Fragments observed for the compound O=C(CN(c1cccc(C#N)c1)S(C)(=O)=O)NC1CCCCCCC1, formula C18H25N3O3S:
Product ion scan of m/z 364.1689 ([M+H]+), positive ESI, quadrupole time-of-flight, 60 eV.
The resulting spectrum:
strong (>30%): 131.0608 [C8H7N2+]
medium (5-30%): 161.0177 [C8H5N2S+] 105.0447 104.0499 [C7H6N+]
weak (<5%): 69.0705 [C5H9+] 102.0340 [C7H4N+] 122.0055 [C6H4NS+]
CCS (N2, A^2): 191.2
